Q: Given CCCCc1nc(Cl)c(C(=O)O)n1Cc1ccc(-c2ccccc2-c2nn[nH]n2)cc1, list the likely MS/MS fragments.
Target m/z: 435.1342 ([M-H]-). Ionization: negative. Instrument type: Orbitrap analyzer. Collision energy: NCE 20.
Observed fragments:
| mass/charge | relative abundance |
| :--- | :--- |
| 157.0537 | 100 |
| 299.1547 | 3 |
| 363.1363 | 19 |
| 391.1429 | 70 |
| 435.1324 | 13 |
